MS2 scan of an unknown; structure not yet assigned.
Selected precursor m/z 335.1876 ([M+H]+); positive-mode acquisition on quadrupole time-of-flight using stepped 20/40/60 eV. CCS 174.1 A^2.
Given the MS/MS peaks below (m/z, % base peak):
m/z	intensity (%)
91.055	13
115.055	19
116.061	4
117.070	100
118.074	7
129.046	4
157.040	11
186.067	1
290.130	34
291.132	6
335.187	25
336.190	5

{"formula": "C20H22N4O", "smiles": "CN(C)Cc1ccc(CCNC(=O)c2ccc3nccnc3c2)cc1"}
